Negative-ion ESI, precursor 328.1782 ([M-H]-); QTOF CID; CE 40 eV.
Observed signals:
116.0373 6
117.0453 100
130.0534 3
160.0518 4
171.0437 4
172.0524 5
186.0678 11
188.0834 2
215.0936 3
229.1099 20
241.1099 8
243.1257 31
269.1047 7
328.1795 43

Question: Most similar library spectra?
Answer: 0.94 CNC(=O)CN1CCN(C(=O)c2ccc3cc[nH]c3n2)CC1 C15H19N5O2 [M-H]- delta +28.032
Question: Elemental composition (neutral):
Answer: C17H23N5O2
Question: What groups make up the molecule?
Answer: amide, tertiary amine, pyridine, piperazine
Question: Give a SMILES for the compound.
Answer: C(C(=O)NC(C)C)N1CCN(C(=O)c2ccc3cc[nH]c3n2)CC1
